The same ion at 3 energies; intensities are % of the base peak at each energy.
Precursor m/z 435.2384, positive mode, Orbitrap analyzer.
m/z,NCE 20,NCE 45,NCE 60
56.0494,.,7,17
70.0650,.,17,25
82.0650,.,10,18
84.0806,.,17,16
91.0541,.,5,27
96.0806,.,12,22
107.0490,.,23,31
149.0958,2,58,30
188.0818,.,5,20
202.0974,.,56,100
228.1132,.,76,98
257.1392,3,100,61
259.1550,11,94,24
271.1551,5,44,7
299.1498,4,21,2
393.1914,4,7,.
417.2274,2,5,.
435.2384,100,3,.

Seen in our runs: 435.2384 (C25H31N4O3+) tops the low-energy scan, 202.0974 (C11H12N3O+) tops the high-energy scan.
Ion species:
[M+H]+
Main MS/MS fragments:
299.1498 C16H19N4O2+; 271.1551 C15H19N4O+; 259.1550 C14H19N4O+; 257.1392 C14H17N4O+; 228.1132 C13H14N3O+; 202.0974 C11H12N3O+; 188.0818 C10H10N3O+; 149.0958 C10H13O+
Formula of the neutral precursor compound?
C25H30N4O3
Assigned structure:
CC(C)c1ccc(OCC(=O)N2CCC(c3nn(C)c(=O)n3-c3ccccc3)CC2)cc1
